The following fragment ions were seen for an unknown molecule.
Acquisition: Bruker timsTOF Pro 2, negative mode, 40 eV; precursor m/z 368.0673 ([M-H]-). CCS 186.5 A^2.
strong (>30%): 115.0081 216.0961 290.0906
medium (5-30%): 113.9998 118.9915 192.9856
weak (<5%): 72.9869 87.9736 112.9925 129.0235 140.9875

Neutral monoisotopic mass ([M-H]-): 368.0673 + 1.0073 = 369.0746 Da
137 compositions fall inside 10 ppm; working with C11H17F2N5O3S2 (+1.3 ppm; RDBE 5).
Main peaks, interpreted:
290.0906 C10H14F2N5OS-, loss of CH2O2S
192.9856 C3H5N4O2S2-, loss of C8H11F2NO
115.0081 C2H3N4S-, loss of C9H13F2NO3S
Structural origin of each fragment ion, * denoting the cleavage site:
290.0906 *Nc1nnc(NC(=O)C2CCN(CC(F)F)CC2)s1
192.9856 *Nc1nnc(NS(C)(=O)=O)s1
115.0081 *Nc1nnc(N*)s1
We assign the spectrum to 1-(2,2-difluoroethyl)-N-(5-methanesulfonamido-1,3,4-thiadiazol-2-yl)piperidine-4-carboxamide, formula C11H17F2N5O3S2, SMILES CS(=O)(=O)Nc1nnc(NC(=O)C2CCN(CC(F)F)CC2)s1.
